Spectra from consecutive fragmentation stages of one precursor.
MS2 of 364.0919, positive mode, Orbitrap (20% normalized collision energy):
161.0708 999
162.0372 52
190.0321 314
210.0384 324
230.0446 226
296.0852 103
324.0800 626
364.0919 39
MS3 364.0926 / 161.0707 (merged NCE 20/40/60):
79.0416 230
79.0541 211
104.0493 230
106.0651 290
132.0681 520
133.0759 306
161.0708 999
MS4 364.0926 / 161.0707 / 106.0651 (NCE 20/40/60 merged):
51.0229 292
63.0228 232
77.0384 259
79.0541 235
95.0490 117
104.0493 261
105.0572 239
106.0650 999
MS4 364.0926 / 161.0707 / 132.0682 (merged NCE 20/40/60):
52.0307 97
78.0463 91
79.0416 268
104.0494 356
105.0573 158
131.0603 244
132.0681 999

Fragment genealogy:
C17H16F2N3O2S+, minus C8H7F2NOS gives C9H9N2O+, minus C2HNO gives C7H8N+
C17H16F2N3O2S+, minus C8H7F2NOS gives C9H9N2O+, minus CHO gives C8H8N2+
Determine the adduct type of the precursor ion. [M+H]+
Molecular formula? C17H15F2N3O2S
Best-matching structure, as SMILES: O=C(NCCn1cc(-c2ccoc2)cn1)c1ccccc1SC(F)F
